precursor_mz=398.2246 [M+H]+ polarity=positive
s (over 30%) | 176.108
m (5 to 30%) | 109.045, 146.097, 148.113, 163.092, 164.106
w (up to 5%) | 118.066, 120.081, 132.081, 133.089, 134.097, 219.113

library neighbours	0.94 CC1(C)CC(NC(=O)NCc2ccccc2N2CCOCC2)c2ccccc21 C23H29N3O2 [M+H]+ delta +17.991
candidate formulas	C23H28FN3O2 (+1.9 ppm), C15H27N9O4 (-3.2 ppm), C20H32ClF4N (+3.5 ppm); 56 CHNOPSFCl formulas within 10 ppm
formula	C23H28FN3O2
precursor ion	C23H29FN3O2+
smiles	O=C(NCc1ccccc1N1CCOCC1)NC1(c2ccc(F)cc2)CCCC1
name	3-[1-(4-fluorophenyl)cyclopentyl]-1-{[2-(morpholin-4-yl)phenyl]methyl}urea
instrument	Bruker timsTOF Pro 2
collision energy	40 eV
ccs	192.4
